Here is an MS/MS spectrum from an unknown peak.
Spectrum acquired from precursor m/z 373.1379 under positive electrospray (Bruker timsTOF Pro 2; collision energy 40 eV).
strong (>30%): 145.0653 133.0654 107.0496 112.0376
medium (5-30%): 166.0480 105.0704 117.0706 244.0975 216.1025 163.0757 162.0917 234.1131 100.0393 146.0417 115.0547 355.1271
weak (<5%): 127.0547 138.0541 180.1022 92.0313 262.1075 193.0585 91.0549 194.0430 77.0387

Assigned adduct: [M+H]+. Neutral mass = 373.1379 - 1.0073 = 372.1306 Da.
105 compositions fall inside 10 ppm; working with C17H19F3N2O4 (+2.5 ppm; RDBE 8).
Breaking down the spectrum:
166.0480 C6H7F3NO+, loss of C11H13NO3
145.0653 C10H9O+, loss of C7H11F3N2O3
112.0376 C3H5F3N+, loss of C14H15NO4
107.0496 C7H7O+, loss of C10H13F3N2O3
105.0704 C8H9+, loss of C9H11F3N2O4
In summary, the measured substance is c1ccc2c(c1)CC(CO)(NC(=O)C1CC(=O)N(CC(F)(F)F)C1)CO2, of composition C17H19F3N2O4.
